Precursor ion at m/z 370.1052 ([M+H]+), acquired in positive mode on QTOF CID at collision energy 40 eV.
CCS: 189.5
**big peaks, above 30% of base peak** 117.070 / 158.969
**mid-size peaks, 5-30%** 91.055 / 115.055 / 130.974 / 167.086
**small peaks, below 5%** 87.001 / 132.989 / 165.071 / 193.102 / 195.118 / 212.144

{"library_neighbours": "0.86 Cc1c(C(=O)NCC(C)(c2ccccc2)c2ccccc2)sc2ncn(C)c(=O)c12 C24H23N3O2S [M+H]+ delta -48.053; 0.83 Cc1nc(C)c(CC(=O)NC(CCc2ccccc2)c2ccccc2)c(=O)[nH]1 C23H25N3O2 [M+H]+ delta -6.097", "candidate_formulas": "C19H19N3OS2 (+2.6 ppm), C11H15F4N7OS (-4.2 ppm), C13H24NO7PS (-8.6 ppm), C24H11N5 (-9.5 ppm); 123 CHNOPSFCl formulas within 10 ppm", "formula": "C19H19N3OS2", "fragments": "193.102 C15H13+, 167.086 C13H11+, 158.969 C4H3N2OS2+, 130.974 C3H3N2S2+, 117.070 C9H9+, 115.055 C9H7+, 91.055 C7H7+", "diagnostic_ions": "91.055 = benzyl/tropylium", "smiles": "O=C(CSc1nncs1)NCCC(c1ccccc1)c1ccccc1"}
